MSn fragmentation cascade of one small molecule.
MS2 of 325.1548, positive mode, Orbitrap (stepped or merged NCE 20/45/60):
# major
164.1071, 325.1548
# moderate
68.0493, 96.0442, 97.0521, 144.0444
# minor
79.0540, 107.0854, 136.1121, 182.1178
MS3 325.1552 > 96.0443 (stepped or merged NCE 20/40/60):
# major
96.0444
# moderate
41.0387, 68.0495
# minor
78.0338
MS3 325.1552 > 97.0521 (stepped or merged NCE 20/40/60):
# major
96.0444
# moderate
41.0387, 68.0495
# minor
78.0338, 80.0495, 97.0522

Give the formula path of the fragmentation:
C19H21N2O3+ -(C14H15NO2)-> C5H6NO+
C19H21N2O3+ -(C14H14NO2)-> C5H7NO+
Adduct: [M+H]+
Formula: C19H20N2O3
Smiles: O=C(OC1CC2CC3CC(C1)N2CC3=O)c1c[nH]c2ccccc12
Name: dolasetron
